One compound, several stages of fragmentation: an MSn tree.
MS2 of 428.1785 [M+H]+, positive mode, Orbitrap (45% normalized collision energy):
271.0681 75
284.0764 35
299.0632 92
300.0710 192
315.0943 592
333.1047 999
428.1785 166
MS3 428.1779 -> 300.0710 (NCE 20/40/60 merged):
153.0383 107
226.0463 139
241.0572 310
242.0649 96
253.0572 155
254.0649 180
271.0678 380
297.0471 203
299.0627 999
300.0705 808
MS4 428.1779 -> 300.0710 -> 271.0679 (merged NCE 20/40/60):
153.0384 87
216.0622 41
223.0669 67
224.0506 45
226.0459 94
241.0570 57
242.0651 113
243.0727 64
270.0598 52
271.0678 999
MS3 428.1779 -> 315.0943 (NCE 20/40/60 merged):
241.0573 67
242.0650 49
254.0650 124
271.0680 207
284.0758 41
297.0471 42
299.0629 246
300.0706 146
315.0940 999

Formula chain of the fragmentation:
C23H24F2N3O3+ -(C7H14NO)-> C16H10F2N2O2+ -(CHO)-> C15H9F2N2O+
C23H24F2N3O3+ -(C6H11NO)-> C17H13F2N2O2+
FORMULA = C23H23F2N3O3
SMILES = COc1cc2nc(C(=O)N3CCCCC3)cc(Nc3ccc(F)c(F)c3)c2cc1OC
NAME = N-(3,4-DIFLUOROPHENYL)-6,7-DIMETHOXY-2-(PIPERIDINE-1-CARBONYL)QUINOLIN-4-AMINE
